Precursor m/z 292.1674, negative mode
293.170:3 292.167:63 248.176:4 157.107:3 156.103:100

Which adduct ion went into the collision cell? [M-H]-. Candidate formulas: C15H23N3O3 (+2.5 ppm), C13H28NO4P (-3.1 ppm), C14H28ClNO3 (-3.7 ppm), C15H26ClF2N (+8.5 ppm), C12H27N3O3S (-9.0 ppm); 14 CHNOPSFCl formulas within 10 ppm. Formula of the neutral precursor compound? C15H23N3O3. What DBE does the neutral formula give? 6. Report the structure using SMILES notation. Cn1cc(CCC(=O)N2CCCCC2CCC(=O)O)cn1. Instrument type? Bruker timsTOF Pro 2. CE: 20 eV.
